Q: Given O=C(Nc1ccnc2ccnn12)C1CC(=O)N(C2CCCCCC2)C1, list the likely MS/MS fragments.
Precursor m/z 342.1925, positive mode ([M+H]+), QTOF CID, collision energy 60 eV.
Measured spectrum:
strong (>30%): 135.067 [C6H7N4+]
medium (5-30%): 94.040 108.056 118.040 [C6H4N3+] 81.045 [C4H5N2+] 84.045 [C4H6NO+]
weak (<5%): 69.045
CCS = 186.3
